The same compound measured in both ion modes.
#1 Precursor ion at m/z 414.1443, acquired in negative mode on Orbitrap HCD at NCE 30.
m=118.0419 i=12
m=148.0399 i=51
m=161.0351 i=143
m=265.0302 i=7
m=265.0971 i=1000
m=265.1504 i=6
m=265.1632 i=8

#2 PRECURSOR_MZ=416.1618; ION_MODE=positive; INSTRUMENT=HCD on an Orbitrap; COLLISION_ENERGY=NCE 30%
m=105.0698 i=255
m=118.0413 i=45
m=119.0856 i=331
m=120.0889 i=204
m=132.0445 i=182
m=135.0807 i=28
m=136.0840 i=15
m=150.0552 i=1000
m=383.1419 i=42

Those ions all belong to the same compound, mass 415.1516 from 414.1443 as [M-H]-, 415.1545 from 416.1618 as [M+H]+.
Q: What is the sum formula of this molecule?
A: C24H21N3O4
Q: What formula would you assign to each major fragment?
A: from the [M+H]+ precursor, 150.0552 C8H8NO2+; 132.0445 C8H6NO+; 118.0413 C8H6O+; 105.0698 C8H9+
Q: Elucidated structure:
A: c1cc(Cn2c(=O)n(CCc3ccccc3)c(=O)c3ccccc32)ccc1C(=O)NO
